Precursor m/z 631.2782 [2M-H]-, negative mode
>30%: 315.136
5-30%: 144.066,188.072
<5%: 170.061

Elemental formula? C17H20N2O4. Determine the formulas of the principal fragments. 315.136 C17H19N2O4-; 144.066 C6H10NO3-. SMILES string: Cn1cc(CC(=O)N2CCOC(CC(=O)O)C2)c2ccccc21. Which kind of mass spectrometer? Bruker timsTOF Pro 2. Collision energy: stepped 20/40/60 eV. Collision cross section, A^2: 246.4.
